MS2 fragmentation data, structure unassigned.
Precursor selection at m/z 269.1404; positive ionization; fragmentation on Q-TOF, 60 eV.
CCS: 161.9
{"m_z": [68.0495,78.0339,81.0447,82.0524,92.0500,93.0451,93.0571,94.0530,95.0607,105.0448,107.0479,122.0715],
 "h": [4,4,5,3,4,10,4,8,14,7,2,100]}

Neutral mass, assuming [M+H]+: 269.1404 - 1.0073 = 268.1331 Da.
Mass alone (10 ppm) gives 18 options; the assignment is C15H16N4O, error +2.7 ppm, RDBE 10.
Going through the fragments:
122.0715 C6H8N3+, loss of C9H9NO
105.0448 C6H5N2+, loss of C9H12N2O
95.0607 C5H7N2+, loss of C10H10N2O
94.0530 C5H6N2+, loss of C10H11N2O
93.0451 C5H5N2+, loss of C10H12N2O
Possible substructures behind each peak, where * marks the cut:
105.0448 *NCc1ccccn1
95.0607 *Nc1ccc(*)cn1
94.0530 *Nc1ccc(*)cn1
93.0451 *Nc1ccc(*)cn1
Annotation: c1(CNc2ccc(N3CCCC3=O)cn2)ccccn1, C15H16N4O
